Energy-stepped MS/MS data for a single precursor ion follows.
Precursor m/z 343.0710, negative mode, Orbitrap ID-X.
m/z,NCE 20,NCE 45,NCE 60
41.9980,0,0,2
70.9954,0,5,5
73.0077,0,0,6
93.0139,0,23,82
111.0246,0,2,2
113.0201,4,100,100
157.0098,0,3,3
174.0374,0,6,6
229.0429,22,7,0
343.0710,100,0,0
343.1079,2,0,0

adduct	[M-H]-
formula	C18H14F2N2OS
smiles	Cc1csc(-c2ccc(CNC(=O)c3cc(F)cc(F)c3)cc2)n1
name	3,5-DIFLUORO-N-{[4-(4-METHYL-1,3-THIAZOL-2-YL)PHENYL]METHYL}BENZAMIDE
